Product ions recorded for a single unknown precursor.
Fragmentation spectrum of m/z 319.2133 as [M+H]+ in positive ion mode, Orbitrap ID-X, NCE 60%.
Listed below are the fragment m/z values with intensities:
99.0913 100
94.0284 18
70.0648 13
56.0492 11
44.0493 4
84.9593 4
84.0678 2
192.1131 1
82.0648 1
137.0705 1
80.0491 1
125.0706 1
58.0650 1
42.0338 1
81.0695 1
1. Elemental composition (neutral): C17H26N4O2
2. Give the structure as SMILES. CC1CCCCN1C(=O)CN1CCN(C(=O)c2ccc[nH]2)CC1
